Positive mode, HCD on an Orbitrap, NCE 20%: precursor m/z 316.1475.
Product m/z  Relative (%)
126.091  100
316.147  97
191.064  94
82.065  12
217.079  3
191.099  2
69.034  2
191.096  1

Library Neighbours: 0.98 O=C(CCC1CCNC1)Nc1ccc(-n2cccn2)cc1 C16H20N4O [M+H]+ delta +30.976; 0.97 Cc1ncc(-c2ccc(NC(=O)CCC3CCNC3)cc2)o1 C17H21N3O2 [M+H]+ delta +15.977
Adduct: [M+H]+
Formula: C17H21N3OS
Fragments: 191.064 C10H11N2S+; 126.091 C7H12NO+; 82.065 C5H8N+
Rdbe: 9
Smiles: O=C(CCC1CCNC1)Nc1ccc2nc(C3CC3)sc2c1
